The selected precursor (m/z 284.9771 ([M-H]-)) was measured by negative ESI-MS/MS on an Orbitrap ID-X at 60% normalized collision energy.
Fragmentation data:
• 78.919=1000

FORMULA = C11H11BrO4
RDBE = 6
NAME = 3-(2-bromophenyl)pentanedioic acid
SMILES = O=C(O)CC(CC(=O)O)c1ccccc1Br
